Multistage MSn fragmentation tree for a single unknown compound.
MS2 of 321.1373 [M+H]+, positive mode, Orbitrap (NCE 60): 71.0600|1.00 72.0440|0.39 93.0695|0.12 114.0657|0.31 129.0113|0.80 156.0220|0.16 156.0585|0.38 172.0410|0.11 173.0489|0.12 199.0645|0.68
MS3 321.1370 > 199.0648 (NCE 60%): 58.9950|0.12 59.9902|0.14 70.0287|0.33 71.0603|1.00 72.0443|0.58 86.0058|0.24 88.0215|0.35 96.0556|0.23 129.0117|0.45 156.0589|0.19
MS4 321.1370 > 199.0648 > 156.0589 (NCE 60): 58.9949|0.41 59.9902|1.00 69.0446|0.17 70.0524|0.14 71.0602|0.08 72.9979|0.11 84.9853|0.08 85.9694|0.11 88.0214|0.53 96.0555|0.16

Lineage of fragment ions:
C15H21N4O2S+ -(C8H10O)-> C7H11N4OS+ -(CHNO)-> C6H10N3S+
Suggest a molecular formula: C15H20N4O2S. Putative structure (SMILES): CCOc1nc(SCCOc2ccccc2)nc(N(C)C)n1. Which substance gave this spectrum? 4-ethoxy-N,N-dimethyl-6-[(2-phenoxyethyl)sulfanyl]-1,3,5-triazin-2-amine.
